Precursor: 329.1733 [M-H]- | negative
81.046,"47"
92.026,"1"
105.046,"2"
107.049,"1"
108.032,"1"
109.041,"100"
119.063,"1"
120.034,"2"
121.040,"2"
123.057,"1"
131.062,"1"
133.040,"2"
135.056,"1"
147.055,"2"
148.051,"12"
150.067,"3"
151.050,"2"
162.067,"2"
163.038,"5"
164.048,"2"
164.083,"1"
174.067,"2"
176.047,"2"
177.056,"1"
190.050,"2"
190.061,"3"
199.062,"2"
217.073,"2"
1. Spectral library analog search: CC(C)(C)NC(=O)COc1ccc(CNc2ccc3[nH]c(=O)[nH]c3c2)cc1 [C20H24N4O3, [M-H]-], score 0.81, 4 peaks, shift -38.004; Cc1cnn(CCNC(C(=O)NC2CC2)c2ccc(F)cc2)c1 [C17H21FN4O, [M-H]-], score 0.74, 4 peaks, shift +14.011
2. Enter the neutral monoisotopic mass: 330.1804
3. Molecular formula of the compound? C16H22N6O2
4. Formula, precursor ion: C16H21N6O2-
5. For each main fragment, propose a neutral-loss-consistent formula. 148.051 C7H6N3O-; 109.041 C5H5N2O-; 81.046 C4H5N2-
6. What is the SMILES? CCN1CCN(C(=O)c2cc(C)nc(O)n2)CC1c1nccn1C
7. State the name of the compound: 4-[4-ethyl-3-(1-methyl-1H-imidazol-2-yl)piperazine-1-carbonyl]-6-methylpyrimidin-2-ol
8. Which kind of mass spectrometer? Bruker timsTOF Pro 2
9. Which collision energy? 60 eV
10. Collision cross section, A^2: 180.2
